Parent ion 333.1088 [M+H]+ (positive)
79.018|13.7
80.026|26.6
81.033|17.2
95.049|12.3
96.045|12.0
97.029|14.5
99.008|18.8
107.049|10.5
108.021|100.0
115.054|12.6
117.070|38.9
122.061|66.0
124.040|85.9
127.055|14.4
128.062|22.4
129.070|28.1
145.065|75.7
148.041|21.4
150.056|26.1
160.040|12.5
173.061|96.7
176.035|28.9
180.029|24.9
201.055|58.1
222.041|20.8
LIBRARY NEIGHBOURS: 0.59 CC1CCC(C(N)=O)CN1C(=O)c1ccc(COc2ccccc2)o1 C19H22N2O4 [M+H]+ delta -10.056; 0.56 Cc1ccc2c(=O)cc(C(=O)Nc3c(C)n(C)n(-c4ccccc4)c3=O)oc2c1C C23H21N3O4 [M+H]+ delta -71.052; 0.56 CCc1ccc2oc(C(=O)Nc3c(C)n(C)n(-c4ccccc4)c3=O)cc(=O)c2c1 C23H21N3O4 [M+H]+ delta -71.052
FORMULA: C16H16N2O6
PRECURSOR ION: C16H17N2O6+
SMILES: NC(=O)CC(NC(=O)c1ccc(COc2ccccc2)o1)C(=O)O
INSTRUMENT: Bruker timsTOF Pro 2
COLLISION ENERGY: 40 eV
CCS: 179.9
